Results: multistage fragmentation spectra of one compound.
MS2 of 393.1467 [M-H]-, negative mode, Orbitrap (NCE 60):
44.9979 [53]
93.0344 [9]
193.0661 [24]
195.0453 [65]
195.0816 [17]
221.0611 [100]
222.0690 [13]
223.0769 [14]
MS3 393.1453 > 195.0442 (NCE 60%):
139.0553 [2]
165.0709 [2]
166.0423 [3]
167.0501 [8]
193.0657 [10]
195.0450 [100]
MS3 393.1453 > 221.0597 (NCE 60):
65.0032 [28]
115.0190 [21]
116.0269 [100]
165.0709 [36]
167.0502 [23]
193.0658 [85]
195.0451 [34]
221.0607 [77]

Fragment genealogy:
C22H21N2O5- -(C7H12N2O3)-> C15H9O2-
Suggest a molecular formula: C22H22N2O5
Connectivity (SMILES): CN(C)CCN1C(=O)C(=O)C(=C(O)c2ccccc2)C1c1ccc2c(c1)OCO2
